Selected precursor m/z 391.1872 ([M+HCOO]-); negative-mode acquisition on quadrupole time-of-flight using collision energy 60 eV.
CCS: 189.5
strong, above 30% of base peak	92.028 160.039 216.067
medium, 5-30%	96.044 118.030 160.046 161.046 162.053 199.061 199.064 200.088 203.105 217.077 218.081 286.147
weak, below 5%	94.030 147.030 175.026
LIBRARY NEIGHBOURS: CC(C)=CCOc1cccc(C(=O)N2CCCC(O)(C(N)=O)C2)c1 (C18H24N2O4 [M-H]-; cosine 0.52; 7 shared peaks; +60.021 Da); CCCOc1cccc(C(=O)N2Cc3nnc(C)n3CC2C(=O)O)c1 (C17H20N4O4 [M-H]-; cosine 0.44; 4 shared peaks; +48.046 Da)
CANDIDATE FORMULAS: C19H26N2O4 (-0.8 ppm), C19H32ClFS (-2.1 ppm), C17H25F3N2O2 (+6.3 ppm); 39 CHNOPSFCl formulas within 10 ppm
FORMULA: C19H26N2O4
SMILES: NC(=O)CC1(O)CCCN(C(=O)c2cccc(OC3CCCC3)c2)C1
